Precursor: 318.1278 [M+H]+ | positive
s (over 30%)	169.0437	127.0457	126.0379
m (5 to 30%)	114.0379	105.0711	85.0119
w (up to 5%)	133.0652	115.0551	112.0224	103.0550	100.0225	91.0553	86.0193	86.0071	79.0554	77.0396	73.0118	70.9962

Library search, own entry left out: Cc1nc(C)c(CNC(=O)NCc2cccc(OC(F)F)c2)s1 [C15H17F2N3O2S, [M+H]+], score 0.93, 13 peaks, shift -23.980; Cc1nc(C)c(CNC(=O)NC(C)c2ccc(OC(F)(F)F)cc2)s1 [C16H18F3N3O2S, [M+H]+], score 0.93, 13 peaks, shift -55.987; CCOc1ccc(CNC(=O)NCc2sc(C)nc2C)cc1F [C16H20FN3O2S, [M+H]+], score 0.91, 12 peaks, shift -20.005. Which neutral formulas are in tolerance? C12H22ClF2NO4 (-0.1 ppm), C16H19N3O2S (+2.3 ppm), C13H17F6NO (-2.9 ppm), C11H25FNO4PS (-6.5 ppm), C9H22ClFN5O2P (+6.8 ppm); 50 CHNOPSFCl formulas within 10 ppm. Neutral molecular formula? C16H19N3O2S. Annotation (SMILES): Cc1nc(C)c(CNC(=O)NC2c3ccccc3CC2O)s1. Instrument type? Bruker timsTOF Pro 2. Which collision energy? 60 eV. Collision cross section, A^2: 180.0.
